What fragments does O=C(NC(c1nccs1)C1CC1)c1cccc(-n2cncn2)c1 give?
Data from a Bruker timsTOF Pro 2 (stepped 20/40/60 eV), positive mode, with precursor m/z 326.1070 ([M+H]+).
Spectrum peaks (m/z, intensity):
138.038=100 = C7H8NS+
123.015=30 = C6H5NS+
136.022=29 = C7H6NS+
98.007=6 = C4H4NS+
326.108=5 = C16H16N5OS+
172.051=5 = C9H6N3O+
105.058=3
144.056=3 = C8H6N3+
